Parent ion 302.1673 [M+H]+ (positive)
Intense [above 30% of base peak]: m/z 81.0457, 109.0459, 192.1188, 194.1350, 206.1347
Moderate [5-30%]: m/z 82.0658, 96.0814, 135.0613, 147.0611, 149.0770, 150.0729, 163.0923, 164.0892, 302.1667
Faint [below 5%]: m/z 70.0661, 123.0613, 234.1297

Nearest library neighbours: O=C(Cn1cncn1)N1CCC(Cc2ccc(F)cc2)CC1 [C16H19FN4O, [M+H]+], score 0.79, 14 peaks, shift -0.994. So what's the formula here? C17H20FN3O. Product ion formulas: 206.1347 C13H17FN+, 194.1350 C12H17FN+, 192.1188 C12H15FN+. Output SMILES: O=C(Cn1cccn1)N1CCC(Cc2ccc(F)cc2)CC1. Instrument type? Bruker timsTOF Pro 2. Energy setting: 40 eV.
